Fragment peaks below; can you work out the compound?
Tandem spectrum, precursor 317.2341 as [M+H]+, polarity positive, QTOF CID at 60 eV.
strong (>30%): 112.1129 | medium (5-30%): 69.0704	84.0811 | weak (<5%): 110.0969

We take [M+H]+, so the intact neutral weighs 317.2341 - 1.0073 = 316.2268 Da.
Accurate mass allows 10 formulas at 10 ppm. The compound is C18H28N4O (+1.6 ppm, 7 rings plus double bonds).
Fragment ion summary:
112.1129 C7H14N+, loss of C11H15N3O
110.0969 C7H12N+, loss of C11H17N3O
84.0811 C5H10N+, loss of C13H19N3O; tetrahydropyridinium (piperidine type)
69.0704 C5H9+, loss of C13H20N4O
Proposed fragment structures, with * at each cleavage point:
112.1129 *CCN1CCCCC1
110.0969 *N1CC2CCCC2C1
84.0811 *N1CCCCC1
Name: 1-[2-(4-{octahydrocyclopenta[c]pyrrole-2-carbonyl}-1H-pyrazol-1-yl)ethyl]piperidine; Formula: C18H28N4O; SMILES: O=C(c1cnn(CCN2CCCCC2)c1)N1CC2CCCC2C1
